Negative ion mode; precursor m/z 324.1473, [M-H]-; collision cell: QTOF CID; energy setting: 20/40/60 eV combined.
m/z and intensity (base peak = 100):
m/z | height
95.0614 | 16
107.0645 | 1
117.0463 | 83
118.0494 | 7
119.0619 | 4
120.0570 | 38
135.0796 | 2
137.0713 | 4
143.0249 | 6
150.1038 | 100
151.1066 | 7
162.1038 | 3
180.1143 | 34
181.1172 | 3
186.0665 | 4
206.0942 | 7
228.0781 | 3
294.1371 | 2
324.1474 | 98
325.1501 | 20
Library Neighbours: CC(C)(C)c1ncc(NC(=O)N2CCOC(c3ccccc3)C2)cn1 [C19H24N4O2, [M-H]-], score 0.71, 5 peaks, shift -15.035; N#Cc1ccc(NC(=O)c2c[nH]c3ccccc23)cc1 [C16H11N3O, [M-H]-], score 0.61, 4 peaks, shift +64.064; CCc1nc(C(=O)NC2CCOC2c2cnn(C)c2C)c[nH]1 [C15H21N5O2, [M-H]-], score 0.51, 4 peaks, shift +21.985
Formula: C17H19N5O2
Smiles: Cc1n[nH]c(C)c1C1COCCN1C(=O)Nc1ccc(C#N)cc1
Name: N-(4-cyanophenyl)-3-(3,5-dimethyl-1H-pyrazol-4-yl)morpholine-4-carboxamide
